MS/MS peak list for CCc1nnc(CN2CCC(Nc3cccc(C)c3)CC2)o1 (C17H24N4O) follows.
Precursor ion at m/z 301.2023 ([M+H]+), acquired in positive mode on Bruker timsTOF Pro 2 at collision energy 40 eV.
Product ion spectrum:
96.0815 <10.5> C6H10N+
108.0812 <2.4> C7H10N+
131.0735 <2.7> C9H9N+
132.0813 <4.5> C9H10N+
144.0817 <3.9> C10H10N+
145.0893 <12.9> C10H11N+
160.1129 <100.0> C11H14N+
203.1552 <2.6> C13H19N2+
